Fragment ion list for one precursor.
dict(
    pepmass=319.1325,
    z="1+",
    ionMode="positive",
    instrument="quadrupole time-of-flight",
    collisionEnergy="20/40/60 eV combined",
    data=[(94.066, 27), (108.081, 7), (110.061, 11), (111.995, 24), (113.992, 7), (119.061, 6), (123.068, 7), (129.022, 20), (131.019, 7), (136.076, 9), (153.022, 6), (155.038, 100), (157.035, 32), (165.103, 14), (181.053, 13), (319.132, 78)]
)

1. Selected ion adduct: [M+H]+
2. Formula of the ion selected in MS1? C16H20ClN4O+
3. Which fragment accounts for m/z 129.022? C5H6ClN2+
4. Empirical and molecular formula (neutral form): C16H19ClN4O
5. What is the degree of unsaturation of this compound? 9
6. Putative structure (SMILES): Cn1ccc(CN2CCN(c3ccc(Cl)cn3)CC2)cc1=O
